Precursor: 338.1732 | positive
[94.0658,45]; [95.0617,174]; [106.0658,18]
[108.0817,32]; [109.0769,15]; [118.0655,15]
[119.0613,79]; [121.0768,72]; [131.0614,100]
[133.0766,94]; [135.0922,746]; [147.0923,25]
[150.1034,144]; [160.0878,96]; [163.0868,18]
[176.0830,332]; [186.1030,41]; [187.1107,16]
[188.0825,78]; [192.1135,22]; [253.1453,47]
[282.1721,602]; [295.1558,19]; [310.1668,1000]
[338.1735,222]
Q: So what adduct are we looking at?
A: [M+H]+
Q: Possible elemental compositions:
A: C17H19N7O (+2.4 ppm), C22H21F2N (+5.1 ppm), C16H26F3NOS (-8.3 ppm); 37 CHNOPSFCl formulas within 10 ppm
Q: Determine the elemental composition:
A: C17H19N7O
Q: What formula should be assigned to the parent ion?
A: C17H20N7O+
Q: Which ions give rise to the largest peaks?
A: 176.0830 C9H10N3O+; 160.0878 C9H10N3+; 150.1034 C8H12N3+; 135.0922 C8H11N2+; 133.0766 C8H9N2+; 131.0614 C8H7N2+; 119.0613 C7H7N2+; 95.0617 C5H7N2+
Q: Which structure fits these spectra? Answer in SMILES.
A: Cn1cc(CC2CN(C(=O)Cn3nnnc3-c3ccccc3)C2)cn1
Q: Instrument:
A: Bruker timsTOF Pro 2
Q: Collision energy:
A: 20 eV
Q: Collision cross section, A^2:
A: 175.1
